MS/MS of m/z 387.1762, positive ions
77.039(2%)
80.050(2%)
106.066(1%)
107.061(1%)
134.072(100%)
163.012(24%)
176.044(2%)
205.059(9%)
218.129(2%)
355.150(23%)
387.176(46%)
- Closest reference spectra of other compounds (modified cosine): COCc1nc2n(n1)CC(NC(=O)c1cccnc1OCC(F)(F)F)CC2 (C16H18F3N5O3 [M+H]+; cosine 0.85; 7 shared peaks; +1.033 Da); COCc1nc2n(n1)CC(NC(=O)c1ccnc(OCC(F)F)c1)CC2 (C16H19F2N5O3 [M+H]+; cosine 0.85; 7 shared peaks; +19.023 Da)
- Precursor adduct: [M+H]+
- MolecularFormula: C16H21F3N6O2
- Main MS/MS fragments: 355.150 C15H18F3N6O+, 205.059 C8H8F3N2O+, 163.012 C5H2F3N2O+
- Assigned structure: O=C(NC1CCc2nc(COC)nn2C1)c1cnn(C(C)C)c1C(F)(F)F
- Instrument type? Bruker timsTOF Pro 2
- CE: stepped 20/40/60 eV
- CCS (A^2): 190.9
